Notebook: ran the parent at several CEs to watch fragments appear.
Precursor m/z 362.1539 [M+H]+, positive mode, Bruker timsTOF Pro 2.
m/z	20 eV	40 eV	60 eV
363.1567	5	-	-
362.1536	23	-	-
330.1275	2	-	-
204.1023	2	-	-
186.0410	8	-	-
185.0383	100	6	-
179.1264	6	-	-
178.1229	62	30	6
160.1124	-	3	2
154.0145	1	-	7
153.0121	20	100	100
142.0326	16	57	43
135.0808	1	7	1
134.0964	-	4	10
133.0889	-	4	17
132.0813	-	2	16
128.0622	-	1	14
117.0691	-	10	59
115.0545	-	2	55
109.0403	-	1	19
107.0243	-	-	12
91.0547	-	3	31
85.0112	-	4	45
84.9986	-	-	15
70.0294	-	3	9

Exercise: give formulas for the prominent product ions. 178.1229 C11H16NO+, 153.0121 C6H5N2OS+, 142.0326 C6H8NOS+, 133.0889 C9H11N+, 132.0813 C9H10N+, 128.0622 C10H8+, 117.0691 C9H9+, 115.0545 C9H7+. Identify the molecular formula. C18H23N3O3S. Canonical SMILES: COCc1nc(CNC(=O)N2CCOC(C)(c3ccccc3)C2)cs1.
